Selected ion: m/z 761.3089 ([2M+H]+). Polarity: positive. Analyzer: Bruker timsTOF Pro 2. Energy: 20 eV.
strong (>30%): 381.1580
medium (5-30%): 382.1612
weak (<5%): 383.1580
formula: C19H25ClN2O4
